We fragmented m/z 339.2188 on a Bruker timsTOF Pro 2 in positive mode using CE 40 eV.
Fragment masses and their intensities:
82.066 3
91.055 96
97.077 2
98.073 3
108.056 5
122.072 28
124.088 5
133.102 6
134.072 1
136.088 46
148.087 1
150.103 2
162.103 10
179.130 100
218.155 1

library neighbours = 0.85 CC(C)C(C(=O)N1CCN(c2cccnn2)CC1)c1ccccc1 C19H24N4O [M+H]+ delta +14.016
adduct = [M+H]+
neutral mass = 338.2107
formula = C20H26N4O
fragments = 179.130 C9H15N4+, 136.088 C7H10N3+, 91.055 C7H7+
smiles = CCCC(C(=O)N1CCCN(c2cccnn2)CC1)c1ccccc1
